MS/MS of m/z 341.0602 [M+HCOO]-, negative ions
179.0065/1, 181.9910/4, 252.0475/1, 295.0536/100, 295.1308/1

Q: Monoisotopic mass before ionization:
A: 296.0620
Q: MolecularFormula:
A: C10H11F3N2O5
Q: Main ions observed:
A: 295.0536 C10H10F3N2O5-
Q: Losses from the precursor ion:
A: CH2O2 (formic acid from the adduct) to 295.0536
Q: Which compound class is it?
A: Pyrimidine nucleosides / Pyrimidine 2-deoxyribonucleosides
Q: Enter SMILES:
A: O=c1[nH]c(=O)n(C2CC(O)C(CO)O2)cc1C(F)(F)F
Q: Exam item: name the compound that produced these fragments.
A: Trifluridine
Q: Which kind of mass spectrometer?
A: Orbitrap ID-X
Q: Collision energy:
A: NCE 15
